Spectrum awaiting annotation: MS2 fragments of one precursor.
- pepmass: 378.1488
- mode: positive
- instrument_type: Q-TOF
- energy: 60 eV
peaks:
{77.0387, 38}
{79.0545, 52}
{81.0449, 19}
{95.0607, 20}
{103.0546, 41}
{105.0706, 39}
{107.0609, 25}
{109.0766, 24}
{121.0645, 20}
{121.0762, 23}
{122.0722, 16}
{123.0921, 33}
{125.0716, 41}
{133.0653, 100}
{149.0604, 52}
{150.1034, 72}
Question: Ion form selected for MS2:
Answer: [M+H]+
Question: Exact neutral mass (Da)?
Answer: 377.1409
Question: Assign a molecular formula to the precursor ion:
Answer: C18H24N3O4S+
Question: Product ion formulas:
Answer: 150.1034 C8H12N3+; 133.0653 C9H9O+; 79.0545 C6H7+
Question: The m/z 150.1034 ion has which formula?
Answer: C8H12N3+
Question: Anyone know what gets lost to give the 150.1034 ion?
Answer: C10H12O4S
Question: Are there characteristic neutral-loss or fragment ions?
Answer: 77.0387 = phenyl
Question: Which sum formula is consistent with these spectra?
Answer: C18H23N3O4S
Question: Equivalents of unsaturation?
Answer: 9
Question: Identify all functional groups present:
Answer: sulfonamide, benzene ring, morpholine, pyrazole
Question: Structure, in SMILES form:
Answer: CCn1cc(C2CN(S(=O)(=O)c3ccc4c(c3)CC(C)O4)CCO2)cn1
